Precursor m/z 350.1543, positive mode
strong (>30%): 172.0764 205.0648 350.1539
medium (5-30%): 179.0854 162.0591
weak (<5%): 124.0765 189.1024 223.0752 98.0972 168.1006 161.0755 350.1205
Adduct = [M+H]+
Formula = C17H23N3O3S
Smiles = Cc1cc(C)c2cc(C(=O)N3CCCC(CS(N)(=O)=O)C3)[nH]c2c1
Instrument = Bruker timsTOF Pro 2
Collision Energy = 20 eV
Ccs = 186.1
